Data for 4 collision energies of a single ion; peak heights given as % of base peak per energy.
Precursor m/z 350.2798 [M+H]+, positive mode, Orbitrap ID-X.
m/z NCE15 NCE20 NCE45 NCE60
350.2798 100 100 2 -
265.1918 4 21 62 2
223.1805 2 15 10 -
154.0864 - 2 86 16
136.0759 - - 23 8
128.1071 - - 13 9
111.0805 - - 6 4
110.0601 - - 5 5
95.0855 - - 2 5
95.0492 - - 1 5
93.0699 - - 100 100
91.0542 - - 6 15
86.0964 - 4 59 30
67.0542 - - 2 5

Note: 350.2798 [C20H36N3O2+] is the top peak at low CE, replaced by 93.0699 [C7H9+] once the energy is high.
Question: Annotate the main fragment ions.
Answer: 265.1918 C15H25N2O2+; 223.1805 C13H23N2O+; 154.0864 C8H12NO2+; 136.0759 C8H10NO+; 128.1071 C7H14NO+; 93.0699 C7H9+; 91.0542 C7H7+; 86.0964 C5H12N+
Question: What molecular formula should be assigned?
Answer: C20H35N3O2
Question: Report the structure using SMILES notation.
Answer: O=C(NCC1(N2CCCCC2)CCCCC1)N1C2CCC1CC(O)C2
